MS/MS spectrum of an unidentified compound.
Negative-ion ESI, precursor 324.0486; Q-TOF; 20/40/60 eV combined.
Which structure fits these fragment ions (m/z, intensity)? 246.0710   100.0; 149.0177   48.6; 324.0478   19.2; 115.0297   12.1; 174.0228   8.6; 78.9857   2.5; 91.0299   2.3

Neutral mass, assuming [M-H]-: 324.0486 + 1.0073 = 325.0559 Da.
Mass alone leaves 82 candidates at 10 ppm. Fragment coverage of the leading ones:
C13H15N3O3S2 +1.2 ppm, 100%
C9H11F3N5O3P +2.2 ppm, 100%
C8H10F3N7O2S -3.1 ppm, 100%
C10H13F2N3O5S +4.5 ppm, 100%
Rather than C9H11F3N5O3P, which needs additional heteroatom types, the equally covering C13H15N3O3S2 is selected (+1.2 ppm, RDBE 8).
The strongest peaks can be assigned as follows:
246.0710 C12H12N3OS-, loss of CH2O2S
174.0228 C6H8NO3S-, loss of C7H6N2S
149.0177 C7H5N2S-, loss of C6H9NO3S
Observed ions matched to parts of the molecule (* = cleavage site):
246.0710 *N1CCCC1C(=O)Nc1ccc2ncsc2c1
174.0228 *C(=O)C1CCCN1S(C)(=O)=O
149.0177 *Nc1ccc2ncsc2c1
This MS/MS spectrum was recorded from CS(=O)(=O)N1CCCC1C(=O)Nc1ccc2ncsc2c1, which has the formula C13H15N3O3S2.
